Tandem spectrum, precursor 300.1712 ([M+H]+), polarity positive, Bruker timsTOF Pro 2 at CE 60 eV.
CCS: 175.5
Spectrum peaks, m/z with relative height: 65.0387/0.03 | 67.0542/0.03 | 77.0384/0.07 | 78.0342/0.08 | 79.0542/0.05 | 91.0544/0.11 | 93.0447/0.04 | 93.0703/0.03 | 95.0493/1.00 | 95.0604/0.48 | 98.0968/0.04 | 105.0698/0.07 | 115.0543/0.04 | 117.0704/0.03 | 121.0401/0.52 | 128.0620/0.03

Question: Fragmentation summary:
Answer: 121.0401 C6H5N2O+; 95.0604 C5H7N2+; 95.0493 C6H7O+; 91.0544 C7H7+; 78.0342 C5H4N+
Question: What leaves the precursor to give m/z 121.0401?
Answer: C11H17NO
Question: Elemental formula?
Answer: C17H21N3O2
Question: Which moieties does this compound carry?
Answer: urea, pyridine, piperidine, furan
Question: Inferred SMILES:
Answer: C(=O)(Nc1ccncc1)N1CCC(C)CC1c1ccc(C)o1
